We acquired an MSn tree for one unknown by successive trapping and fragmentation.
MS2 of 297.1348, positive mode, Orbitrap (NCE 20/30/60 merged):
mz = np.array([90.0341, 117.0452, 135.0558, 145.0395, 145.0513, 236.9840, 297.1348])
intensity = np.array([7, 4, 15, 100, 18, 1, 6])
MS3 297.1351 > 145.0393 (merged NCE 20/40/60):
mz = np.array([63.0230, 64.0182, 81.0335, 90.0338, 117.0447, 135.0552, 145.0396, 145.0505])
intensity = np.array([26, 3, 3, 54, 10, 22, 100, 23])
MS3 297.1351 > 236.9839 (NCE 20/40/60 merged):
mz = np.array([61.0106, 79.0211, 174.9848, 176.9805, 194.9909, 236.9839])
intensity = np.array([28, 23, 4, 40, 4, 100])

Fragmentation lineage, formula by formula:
C16H17N4O2+ -(C8H12N2O)-> C8H5N2O+
Adduct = [M+H]+
Formula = C16H16N4O2
Smiles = Cc1cc(C2CCCN2C(=O)c2ccc3[nH]ncc3c2)no1
